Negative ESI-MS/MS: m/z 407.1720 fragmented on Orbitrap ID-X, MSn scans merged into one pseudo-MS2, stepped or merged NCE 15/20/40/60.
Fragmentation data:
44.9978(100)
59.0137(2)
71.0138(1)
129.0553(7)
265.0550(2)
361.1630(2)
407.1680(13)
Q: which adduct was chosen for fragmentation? [M+HCOO]-. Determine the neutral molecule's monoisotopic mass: 362.1729. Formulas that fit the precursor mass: C13H24ClFN8O (-2.1 ppm), C20H26O6 (+2.4 ppm), C10H27FN6O5S (-2.7 ppm), C10H24F2N6O6 (+3.5 ppm); 33 CHNOPSFCl formulas within 5 ppm. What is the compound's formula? C20H26O6. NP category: Terpenoids > Diterpenoids. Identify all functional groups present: lactone, alcohol, furan. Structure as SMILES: CC1CC(O)C2(CO)C(CO)=CCCC2C12CC(c1ccoc1)OC2=O. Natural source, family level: Lamiaceae.
